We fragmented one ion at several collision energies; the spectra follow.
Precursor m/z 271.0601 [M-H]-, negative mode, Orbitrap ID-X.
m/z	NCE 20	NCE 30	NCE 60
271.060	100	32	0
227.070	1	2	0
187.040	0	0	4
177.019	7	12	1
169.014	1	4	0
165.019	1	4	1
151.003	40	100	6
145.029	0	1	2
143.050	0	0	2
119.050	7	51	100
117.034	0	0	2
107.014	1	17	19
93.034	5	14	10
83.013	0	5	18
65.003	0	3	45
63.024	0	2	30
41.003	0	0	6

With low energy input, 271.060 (C15H11O5-) is the prominent product ion; with high energy input, 119.050 (C8H7O-) is.
FRAGMENTS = 177.019 C9H5O4-; 151.003 C7H3O4-; 119.050 C8H7O-; 107.014 C6H3O2-; 93.034 C6H5O-; 63.024 C5H3-
FORMULA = C15H12O5
CLASS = Flavonoids / Flavans
NAME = naringenin
SMILES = c1cc(O)ccc1C1CC(=O)c2c(O)cc(O)cc2O1
REPORTED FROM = Solanum lycopersicum, Prunus persica, Prunus avium and 169 more
